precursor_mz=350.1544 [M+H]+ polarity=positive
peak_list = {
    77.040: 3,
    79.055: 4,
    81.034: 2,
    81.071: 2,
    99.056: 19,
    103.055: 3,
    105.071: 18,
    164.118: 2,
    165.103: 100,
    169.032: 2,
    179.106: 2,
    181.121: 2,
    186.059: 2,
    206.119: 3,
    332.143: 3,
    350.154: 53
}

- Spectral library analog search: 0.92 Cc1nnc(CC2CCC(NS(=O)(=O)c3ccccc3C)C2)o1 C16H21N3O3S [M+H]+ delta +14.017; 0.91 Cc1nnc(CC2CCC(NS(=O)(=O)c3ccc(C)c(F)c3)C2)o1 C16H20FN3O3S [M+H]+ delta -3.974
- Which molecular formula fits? C17H23N3O3S
- Key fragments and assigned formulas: 165.103 C9H13N2O+, 105.071 C8H9+, 103.055 C8H7+, 99.056 C4H7N2O+, 79.055 C6H7+, 77.040 C6H5+
- What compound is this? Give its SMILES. Cc1ccc(C)c(S(=O)(=O)NC2CCC(Cc3nnc(C)o3)C2)c1
- MS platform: Bruker timsTOF Pro 2
- CE: 20/40/60 eV combined
- CCS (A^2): 180.0
